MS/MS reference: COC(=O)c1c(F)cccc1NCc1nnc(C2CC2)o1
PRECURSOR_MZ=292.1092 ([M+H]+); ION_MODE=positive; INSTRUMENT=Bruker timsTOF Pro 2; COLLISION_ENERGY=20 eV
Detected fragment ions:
mz_values = np.array([111.056,150.036,182.062,232.089])
intensity_values = np.array([31,413,248,1000])
ann = ["","C8H5FNO+","C9H9FNO2+","C12H11FN3O+"]
